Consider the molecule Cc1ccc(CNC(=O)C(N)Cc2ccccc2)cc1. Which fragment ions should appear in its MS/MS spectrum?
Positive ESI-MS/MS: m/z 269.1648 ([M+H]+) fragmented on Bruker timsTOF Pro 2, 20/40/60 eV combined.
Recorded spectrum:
77.0402, 15 <C6H5+> / 79.0557, 8 <C6H7+> / 91.0553, 3 <C7H7+> / 93.0708, 3 <C7H9+> / 103.0554, 26 <C8H7+> / 105.0708, 100 <C8H9+> / 120.0816, 58 <C8H10N+> / 122.0975, 3 <C8H12N+> / 224.1442, 3 <C16H18N+> / 269.1661, 3 <C17H21N2O+>
Collision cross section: 169.6
